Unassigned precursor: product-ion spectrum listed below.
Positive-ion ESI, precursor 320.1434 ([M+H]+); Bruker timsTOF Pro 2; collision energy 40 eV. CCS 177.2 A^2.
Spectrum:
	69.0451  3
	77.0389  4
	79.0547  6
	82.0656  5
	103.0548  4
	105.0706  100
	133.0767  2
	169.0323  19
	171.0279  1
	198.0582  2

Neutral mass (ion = [M+H]+): 320.1434 - 1.0073 = 319.1361 Da.
Exam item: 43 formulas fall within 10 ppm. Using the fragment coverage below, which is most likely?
C9H21N9S2 0.0 ppm, 100%
C14H15F2N7 +1.3 ppm, 100%
C13H22FN3O3S -1.5 ppm, 100%
C16H21N3O2S +2.1 ppm, 100%
C9H18FN9OS +7.0 ppm, 100%
Candidates C16H21N3O2S and C9H21N9S2 explain the spectrum equally; C16H21N3O2S is correct (+2.1 ppm, RDBE 8).
Reading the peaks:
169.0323 C8H9O2S+, loss of C8H13N3
105.0706 C8H9+, loss of C8H13N3O2S
103.0548 C8H7+, loss of C8H15N3O2S
82.0656 C5H8N+, loss of C11H14N2O2S
77.0389 C6H5+, loss of C10H17N3O2S; phenyl
Cleavage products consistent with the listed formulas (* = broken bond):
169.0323 *S(=O)(=O)c1ccc(C)cc1C
105.0706 *c1ccc(C)cc1C
103.0548 *c1ccc(C)cc1C
82.0656 *C1CCN(*)CC1
The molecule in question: 1-(2,4-dimethylbenzenesulfonyl)-4-(1H-imidazol-1-yl)piperidine (C16H21N3O2S), SMILES Cc1ccc(S(=O)(=O)N2CCC(n3ccnc3)CC2)c(C)c1.
